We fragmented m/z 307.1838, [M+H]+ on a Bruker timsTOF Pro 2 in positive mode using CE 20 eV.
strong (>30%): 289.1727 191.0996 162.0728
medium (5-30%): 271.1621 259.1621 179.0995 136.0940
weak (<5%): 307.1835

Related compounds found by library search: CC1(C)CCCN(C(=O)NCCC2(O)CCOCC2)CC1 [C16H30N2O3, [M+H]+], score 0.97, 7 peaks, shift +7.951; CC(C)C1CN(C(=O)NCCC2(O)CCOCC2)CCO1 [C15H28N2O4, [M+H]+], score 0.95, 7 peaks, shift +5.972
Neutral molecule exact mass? 306.1755
Give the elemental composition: C14H24F2N2O3
Deduced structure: O=C(NCCC1(O)CCOCC1)N1CCC(C(F)F)CC1
